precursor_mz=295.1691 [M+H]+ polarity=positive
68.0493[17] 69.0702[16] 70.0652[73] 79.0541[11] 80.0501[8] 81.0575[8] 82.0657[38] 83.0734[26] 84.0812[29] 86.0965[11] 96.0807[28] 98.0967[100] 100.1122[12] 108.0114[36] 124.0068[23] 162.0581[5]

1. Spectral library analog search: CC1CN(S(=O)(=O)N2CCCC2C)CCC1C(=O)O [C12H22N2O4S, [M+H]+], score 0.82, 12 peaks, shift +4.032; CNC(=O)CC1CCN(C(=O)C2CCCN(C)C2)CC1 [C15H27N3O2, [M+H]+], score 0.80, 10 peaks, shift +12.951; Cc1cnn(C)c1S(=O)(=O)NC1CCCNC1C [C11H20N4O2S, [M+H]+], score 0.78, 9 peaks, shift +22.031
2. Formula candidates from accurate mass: C10H20F2N6O2 (+0.8 ppm), C12H26N2O4S (+1.7 ppm), C14H27ClO4 (+6.9 ppm), C13H27O5P (+7.5 ppm); 22 CHNOPSFCl formulas within 10 ppm
3. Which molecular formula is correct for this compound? C12H26N2O4S
4. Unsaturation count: 1
5. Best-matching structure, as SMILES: CN(CC(C)(CO)CO)S(=O)(=O)N1CCCCCC1
6. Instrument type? Bruker timsTOF Pro 2
7. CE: 60 eV
8. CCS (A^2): 161.7
